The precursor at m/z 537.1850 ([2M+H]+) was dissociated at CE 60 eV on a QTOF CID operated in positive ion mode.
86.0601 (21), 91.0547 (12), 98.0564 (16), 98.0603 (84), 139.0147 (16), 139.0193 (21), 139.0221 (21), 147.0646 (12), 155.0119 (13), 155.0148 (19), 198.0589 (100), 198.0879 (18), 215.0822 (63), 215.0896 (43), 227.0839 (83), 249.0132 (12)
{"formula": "C12H16N2O3S", "smiles": "c1cc(C)ccc1S(=O)(=O)N1CCNC(=O)CC1"}
